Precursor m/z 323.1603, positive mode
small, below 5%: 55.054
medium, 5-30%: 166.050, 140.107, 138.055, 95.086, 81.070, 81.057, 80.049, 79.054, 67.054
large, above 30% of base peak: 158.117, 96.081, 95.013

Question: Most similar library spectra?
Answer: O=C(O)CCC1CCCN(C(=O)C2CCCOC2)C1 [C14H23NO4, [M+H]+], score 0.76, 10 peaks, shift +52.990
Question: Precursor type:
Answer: [M+H]+
Question: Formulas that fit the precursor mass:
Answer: C12H18F4N6 (+0.4 ppm), C16H22N2O5 (+0.5 ppm), C13H23FN2O6 (-3.1 ppm), C11H23ClN6O3 (+3.1 ppm), C9H19F5N6O (-3.2 ppm); 19 CHNOPSFCl formulas within 5 ppm
Question: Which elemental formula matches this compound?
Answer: C16H22N2O5
Question: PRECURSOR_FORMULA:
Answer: C16H23N2O5+
Question: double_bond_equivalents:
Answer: 7
Question: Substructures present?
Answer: carboxylic acid, amide, piperidine, furan
Question: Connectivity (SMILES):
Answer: CC(NC(=O)c1ccco1)C(=O)N1CCCC(CCC(=O)O)C1
Question: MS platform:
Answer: Orbitrap ID-X, MSn scans merged into one pseudo-MS2
Question: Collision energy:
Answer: NCE 15/20/40/60 merged
